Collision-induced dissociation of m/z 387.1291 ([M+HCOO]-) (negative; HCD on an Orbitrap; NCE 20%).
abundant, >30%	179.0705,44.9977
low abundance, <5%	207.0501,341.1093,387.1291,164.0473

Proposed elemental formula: C16H22O8. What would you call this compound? Praeroside. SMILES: CCC(=O)c1ccc(OC2OC(CO)C(O)C(O)C2O)c(OC)c1.
